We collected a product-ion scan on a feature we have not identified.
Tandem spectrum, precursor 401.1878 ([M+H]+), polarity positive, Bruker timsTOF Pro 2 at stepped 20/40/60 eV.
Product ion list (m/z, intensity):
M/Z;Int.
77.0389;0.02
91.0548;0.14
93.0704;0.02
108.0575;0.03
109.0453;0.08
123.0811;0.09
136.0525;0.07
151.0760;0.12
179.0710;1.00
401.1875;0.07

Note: [M+H]+ assumed; M = 401.1878 - 1.0073 = 400.1805 Da.
Considering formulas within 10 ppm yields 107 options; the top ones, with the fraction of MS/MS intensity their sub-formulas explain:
C19H26F2N2O5 -1.1 ppm, 100%
C22H25FN2O4 +1.7 ppm, 100%
C20H30FO5P -2.4 ppm, 100%
C12H23F3N8O4 +2.7 ppm, 100%
C21H30ClFO4 -2.9 ppm, 100%
Candidates C22H25FN2O4 and C19H26F2N2O5 share identical fragment coverage; final call C22H25FN2O4 (+1.7 ppm, RDBE 11).
Here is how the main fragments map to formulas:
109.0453 C7H6F+, loss of C15H20N2O4; fluorobenzyl
108.0575 C7H8O+, loss of C15H18FN2O3
91.0548 C7H7+, loss of C15H19FN2O4; benzyl/tropylium
Structural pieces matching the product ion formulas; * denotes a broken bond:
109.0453 *Cc1ccc(F)cc1
91.0548 *Cc1ccc(*)cc1
Everything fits 1-[4-(3,5-dimethoxy-4-methylbenzoyl)piperazin-1-yl]-2-(4-fluorophenyl)ethan-1-one, C22H25FN2O4, SMILES COc1cc(C(=O)N2CCN(C(=O)Cc3ccc(F)cc3)CC2)cc(OC)c1C.
